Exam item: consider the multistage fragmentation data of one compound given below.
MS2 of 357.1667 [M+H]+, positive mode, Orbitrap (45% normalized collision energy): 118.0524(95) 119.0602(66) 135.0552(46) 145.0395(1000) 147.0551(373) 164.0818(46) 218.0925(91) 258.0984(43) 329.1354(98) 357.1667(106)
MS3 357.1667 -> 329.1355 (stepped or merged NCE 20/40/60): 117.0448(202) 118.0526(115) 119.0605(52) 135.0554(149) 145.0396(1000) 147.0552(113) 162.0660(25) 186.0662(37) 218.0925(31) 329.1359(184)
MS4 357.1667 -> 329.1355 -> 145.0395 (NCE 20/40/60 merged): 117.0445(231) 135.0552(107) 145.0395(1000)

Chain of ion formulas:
C17H21N6O3+ -(C2H4)-> C15H17N6O3+ -(C7H12N4O2)-> C8H5N2O+
Assigned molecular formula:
C17H20N6O3
Structure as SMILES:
CCn1c(C2CC(OC)CN2C(=O)c2ccc3nccn3c2)n[nH]c1=O
